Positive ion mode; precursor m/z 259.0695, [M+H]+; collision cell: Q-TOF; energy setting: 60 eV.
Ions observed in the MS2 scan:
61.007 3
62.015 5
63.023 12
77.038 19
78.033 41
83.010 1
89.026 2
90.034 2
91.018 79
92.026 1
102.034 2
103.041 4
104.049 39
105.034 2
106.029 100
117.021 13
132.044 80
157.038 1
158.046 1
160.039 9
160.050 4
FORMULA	C11H9F3N2O2
NAME	2-methyl-N-(2,2,2-trifluoroethyl)-1,3-benzoxazole-4-carboxamide
SMILES	Cc1nc2c(C(=O)NCC(F)(F)F)cccc2o1
